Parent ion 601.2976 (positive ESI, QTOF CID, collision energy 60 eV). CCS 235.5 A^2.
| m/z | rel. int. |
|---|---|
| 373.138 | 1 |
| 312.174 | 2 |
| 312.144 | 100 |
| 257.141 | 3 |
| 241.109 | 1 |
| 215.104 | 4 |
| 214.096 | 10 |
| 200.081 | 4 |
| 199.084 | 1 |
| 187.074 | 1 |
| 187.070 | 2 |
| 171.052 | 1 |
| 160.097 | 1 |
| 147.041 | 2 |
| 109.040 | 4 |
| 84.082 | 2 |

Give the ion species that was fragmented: [2M+Na]+. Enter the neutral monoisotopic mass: 289.1539. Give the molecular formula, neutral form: C14H19N5O2. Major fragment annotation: 312.144 C14H19N5NaO2+; 214.096 C10H13N3NaO+; 109.040 C5H5N2O+. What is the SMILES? Cc1c[nH]nc1C(=O)NC1CCCC1Oc1cnn(C)c1.
